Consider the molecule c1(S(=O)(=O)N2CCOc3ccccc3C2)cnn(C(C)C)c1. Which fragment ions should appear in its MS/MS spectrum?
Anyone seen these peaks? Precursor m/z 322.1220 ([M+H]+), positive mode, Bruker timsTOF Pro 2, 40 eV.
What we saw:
major (30-100%): m/z 105.070 [C8H9+],107.049 [C7H7O+],130.991 [C3H3N2O2S+],133.065 [C9H9O+],148.076 [C9H10NO+],174.033 [C5H8N3O2S+]
moderate (5-30%): m/z 77.039 [C6H5+],81.045,120.045 [C7H6NO+],132.987,150.091 [C9H12NO+],173.038 [C6H9N2O2S+]
